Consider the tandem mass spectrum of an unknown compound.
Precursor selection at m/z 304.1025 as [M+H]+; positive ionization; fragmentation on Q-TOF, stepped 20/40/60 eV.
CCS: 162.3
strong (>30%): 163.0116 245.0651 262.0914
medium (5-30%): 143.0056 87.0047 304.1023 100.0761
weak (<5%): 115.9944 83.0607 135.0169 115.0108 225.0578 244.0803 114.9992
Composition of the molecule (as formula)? C11H12F3N5O2. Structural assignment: CC(=O)NC(C)(C)c1noc(-c2[nH]ncc2C(F)(F)F)n1. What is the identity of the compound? N-(2-{5-[4-(trifluoromethyl)-1H-pyrazol-5-yl]-1,2,4-oxadiazol-3-yl}propan-2-yl)acetamide.
